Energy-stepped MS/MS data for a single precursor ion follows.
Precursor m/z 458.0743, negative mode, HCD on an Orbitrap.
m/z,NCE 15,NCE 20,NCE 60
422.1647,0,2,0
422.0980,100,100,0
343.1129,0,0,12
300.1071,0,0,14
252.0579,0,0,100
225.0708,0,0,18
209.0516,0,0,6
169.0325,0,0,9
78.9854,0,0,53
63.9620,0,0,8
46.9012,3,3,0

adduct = [M+Cl]-
fragments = 422.0980 C22H17FN3O3S-, 343.1129 C21H14FN3O-, 78.9854 CH3O2S-
formula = C22H18FN3O3S
smiles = Cc1ccc(S(C)(=O)=O)cc1C(=O)Nc1ccc(-c2nc3c(F)cccc3[nH]2)cc1
